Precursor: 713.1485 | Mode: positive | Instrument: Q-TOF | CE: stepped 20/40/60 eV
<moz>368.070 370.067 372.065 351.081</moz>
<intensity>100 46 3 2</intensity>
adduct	[2M+Na]+
formula	C15H20ClNO4S
precursor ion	C30H40Cl2N2NaO8S2+
